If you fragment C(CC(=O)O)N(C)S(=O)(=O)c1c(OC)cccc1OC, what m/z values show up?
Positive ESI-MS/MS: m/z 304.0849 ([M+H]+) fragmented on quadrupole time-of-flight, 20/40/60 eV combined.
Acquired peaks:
77.0385	0.55 C6H5+
79.0542	0.06 C6H7+
85.0105	0.05
92.0257	0.26 C6H4O+
94.0412	0.09 C6H6O+
105.0333	0.04 C7H5O+
107.0131	0.35
107.0494	0.27 C7H7O+
109.0649	0.11 C7H9O+
110.0363	0.04
113.0057	0.10
122.0365	0.17 C7H6O2+
125.0601	0.05 C7H9O2+
139.0758	0.10 C8H11O2+
141.0010	0.18 C6H5O2S+
153.0549	0.13
171.0117	0.17 C7H7O3S+
201.0223	1.00 C8H9O4S+
203.0193	0.05
244.0643	0.54 C10H14NO4S+
CCS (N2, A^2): 158.2
